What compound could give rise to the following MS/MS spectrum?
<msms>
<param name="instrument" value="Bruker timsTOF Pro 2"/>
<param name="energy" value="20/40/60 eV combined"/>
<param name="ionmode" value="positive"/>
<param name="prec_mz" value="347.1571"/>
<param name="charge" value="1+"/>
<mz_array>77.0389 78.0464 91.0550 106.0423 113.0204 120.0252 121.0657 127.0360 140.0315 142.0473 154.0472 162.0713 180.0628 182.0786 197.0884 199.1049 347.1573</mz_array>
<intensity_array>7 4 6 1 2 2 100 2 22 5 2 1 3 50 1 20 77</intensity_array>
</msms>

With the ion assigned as [M+H]+, the free molecule has mass 347.1571 - 1.0073 = 346.1498.
Only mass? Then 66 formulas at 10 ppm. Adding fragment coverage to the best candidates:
C14H26N4O2S2 +0.3 ppm, 99%
C19H20F2N2O2 +1.6 ppm, 99%
C16H21F3N2O3 -1.7 ppm, 99%
C13H22N4O7 +2.8 ppm, 99%
C14H21ClF2N6 +4.0 ppm, 99%
Peak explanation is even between C19H20F2N2O2 and C13H22N4O7. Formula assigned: C19H20F2N2O2 (+1.6 ppm, RDBE 10).
Subformula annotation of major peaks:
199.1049 C10H13F2N2+, loss of C9H8O2
182.0786 C10H10F2N+, loss of C9H11NO2
180.0628 C10H8F2N+, loss of C9H13NO2
142.0473 C7H6F2N+, loss of C12H15NO2
140.0315 C7H4F2N+, loss of C12H17NO2
78.0464 C6H6+, loss of C13H15F2N2O2
77.0389 C6H5+, loss of C13H16F2N2O2; phenyl
Putative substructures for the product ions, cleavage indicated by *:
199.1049 *NC1CCN(c2ccc(F)cc2F)C1
182.0786 *C1CCN(c2ccc(F)cc2F)C1
180.0628 *C1CCN(c2ccc(F)cc2F)C1
78.0464 *c1ccc(*)cc1
Answer: C19H20F2N2O2, COc1ccc(CC(=O)NC2CCN(c3ccc(F)cc3F)C2)cc1
